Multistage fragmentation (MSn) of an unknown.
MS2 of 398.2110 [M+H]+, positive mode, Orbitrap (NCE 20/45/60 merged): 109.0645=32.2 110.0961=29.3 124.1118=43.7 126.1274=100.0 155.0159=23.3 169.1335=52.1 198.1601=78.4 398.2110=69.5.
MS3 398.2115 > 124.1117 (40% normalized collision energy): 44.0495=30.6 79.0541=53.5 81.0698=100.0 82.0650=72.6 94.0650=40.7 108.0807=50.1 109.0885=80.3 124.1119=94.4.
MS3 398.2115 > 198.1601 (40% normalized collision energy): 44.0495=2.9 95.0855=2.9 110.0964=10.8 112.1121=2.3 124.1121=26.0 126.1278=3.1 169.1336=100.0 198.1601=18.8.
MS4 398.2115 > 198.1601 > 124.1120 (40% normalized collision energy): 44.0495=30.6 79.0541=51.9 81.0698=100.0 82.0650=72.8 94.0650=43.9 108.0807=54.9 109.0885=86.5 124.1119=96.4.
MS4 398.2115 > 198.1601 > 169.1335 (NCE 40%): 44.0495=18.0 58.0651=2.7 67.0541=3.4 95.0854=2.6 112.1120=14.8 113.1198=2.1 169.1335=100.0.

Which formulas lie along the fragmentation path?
C19H32N3O4S+ -(C11H18N2O4S)-> C8H14N+
C19H32N3O4S+ -(C9H12O3S)-> C10H20N3O+ -(C2H6N2O)-> C8H14N+
C19H32N3O4S+ -(C9H12O3S)-> C10H20N3O+ -(CH3N)-> C9H17N2O+
Write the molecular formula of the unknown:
C19H31N3O4S
Please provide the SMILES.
Cc1ccc(S(=O)(=O)NC(C(=O)NCC2(C)CCN(C)CC2)C(C)O)cc1
